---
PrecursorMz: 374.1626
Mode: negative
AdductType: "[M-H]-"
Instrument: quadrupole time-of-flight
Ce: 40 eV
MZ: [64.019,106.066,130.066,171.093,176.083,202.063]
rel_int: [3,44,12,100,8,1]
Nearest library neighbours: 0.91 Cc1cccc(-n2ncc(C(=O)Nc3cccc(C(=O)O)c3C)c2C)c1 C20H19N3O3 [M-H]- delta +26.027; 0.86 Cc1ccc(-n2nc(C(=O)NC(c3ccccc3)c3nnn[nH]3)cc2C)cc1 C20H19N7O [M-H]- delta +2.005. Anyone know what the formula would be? C21H21N5O2. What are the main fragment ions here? 176.083 C9H10N3O-, 171.093 C11H11N2-, 130.066 C9H8N-, 106.066 C7H8N-. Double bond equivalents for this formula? 14. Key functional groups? amide; urea; benzene ring; pyrazole. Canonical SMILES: Cc1cccc(-n2ncc(C(=O)Nc3cccc(N4CCNC4=O)c3)c2C)c1.
